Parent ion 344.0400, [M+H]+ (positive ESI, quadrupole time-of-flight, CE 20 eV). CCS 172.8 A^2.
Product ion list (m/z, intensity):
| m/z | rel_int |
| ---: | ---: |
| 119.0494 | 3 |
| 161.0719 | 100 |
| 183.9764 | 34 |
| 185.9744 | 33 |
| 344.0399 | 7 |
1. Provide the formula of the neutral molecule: C16H14BrN3O
2. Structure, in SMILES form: Cc1ccccc1-c1nnc(CNc2ccc(Br)cc2)o1
